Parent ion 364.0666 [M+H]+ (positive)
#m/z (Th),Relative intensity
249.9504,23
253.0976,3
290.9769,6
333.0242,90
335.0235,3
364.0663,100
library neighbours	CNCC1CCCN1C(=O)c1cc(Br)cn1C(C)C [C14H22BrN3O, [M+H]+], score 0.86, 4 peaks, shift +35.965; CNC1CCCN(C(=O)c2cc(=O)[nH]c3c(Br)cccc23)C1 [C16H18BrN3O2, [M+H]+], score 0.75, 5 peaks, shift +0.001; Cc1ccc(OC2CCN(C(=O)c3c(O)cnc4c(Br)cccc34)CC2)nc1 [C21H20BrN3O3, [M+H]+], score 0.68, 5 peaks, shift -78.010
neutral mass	363.0582
formula	C16H18BrN3O2
smiles	c1(C(=O)N2CCCC(NC)C2)cc(O)nc2ccc(Br)cc12
instrument	Bruker timsTOF Pro 2
collision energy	20 eV
ccs	181.8
